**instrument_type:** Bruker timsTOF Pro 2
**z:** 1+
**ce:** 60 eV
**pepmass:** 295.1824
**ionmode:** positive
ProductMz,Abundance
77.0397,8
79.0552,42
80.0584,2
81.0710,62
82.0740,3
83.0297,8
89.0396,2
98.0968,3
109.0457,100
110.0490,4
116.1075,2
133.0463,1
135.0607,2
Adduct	[M+H]+
Formula	C16H23FN2O2
Groups	alcohol; urea; benzene ring; aryl fluoride
Smiles	O=C(NCCCc1cccc(F)c1)NC1CCCC1CO
Name	1-[3-(3-fluorophenyl)propyl]-3-[2-(hydroxymethyl)cyclopentyl]urea
